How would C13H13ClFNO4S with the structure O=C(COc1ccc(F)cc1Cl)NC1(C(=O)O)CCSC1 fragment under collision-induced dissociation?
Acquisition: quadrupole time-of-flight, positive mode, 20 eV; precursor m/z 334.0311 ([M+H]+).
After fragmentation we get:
Big peaks: m/z 288.026
Mid-size peaks: m/z 102.038 114.037 159.001
Small peaks: m/z 334.031 131.016 143.041
